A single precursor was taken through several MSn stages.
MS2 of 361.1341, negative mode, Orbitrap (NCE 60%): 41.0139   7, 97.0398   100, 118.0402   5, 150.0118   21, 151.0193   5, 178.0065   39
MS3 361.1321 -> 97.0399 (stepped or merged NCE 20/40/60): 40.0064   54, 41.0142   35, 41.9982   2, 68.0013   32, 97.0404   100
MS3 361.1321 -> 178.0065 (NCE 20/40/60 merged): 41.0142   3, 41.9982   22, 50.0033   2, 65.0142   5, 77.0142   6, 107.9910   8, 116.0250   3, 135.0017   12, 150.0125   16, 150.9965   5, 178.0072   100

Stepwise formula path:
C17H21N4O3S- -(C13H16N2O2S)-> C4H5N2O-
ADDUCT	[M-H]-
FORMULA	C17H22N4O3S
SMILES	CCc1nnc(-c2cc(NC(=O)C3CCN(C(C)=O)CC3)c(C)s2)o1
NAME	1-ACETYL-N-[5-(5-ETHYL-1,3,4-OXADIAZOL-2-YL)-2-METHYLTHIOPHEN-3-YL]PIPERIDINE-4-CARBOXAMIDE
